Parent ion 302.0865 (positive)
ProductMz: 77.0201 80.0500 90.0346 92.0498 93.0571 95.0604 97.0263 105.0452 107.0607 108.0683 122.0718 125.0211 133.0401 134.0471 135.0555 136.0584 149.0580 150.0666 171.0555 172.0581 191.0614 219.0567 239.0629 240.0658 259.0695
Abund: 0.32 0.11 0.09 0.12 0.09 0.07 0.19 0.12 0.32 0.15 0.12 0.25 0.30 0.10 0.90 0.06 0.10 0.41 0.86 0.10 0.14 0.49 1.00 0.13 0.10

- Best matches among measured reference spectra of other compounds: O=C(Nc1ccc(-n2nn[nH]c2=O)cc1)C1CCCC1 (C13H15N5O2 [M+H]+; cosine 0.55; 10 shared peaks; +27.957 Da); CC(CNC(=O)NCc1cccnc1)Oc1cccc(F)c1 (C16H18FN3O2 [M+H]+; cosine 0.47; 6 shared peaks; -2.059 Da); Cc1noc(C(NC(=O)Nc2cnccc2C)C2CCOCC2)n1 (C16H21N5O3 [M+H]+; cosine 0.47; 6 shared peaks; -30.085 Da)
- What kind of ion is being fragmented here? [M+H]+
- Assigned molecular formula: C11H10F3N5O2
- Fragment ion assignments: 125.0211 C4H4F3O+; 97.0263 C3H4F3+; 77.0201 C3H3F2+
- Give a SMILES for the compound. O=C(CCC(F)(F)F)Nc1ccc(-n2nn[nH]c2=O)cc1
- Which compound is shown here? 4,4,4-trifluoro-N-[4-(5-oxo-4,5-dihydro-1H-1,2,3,4-tetrazol-1-yl)phenyl]butanamide
- Instrument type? Bruker timsTOF Pro 2
- Which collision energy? 40 eV
- Collision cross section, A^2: 167.7
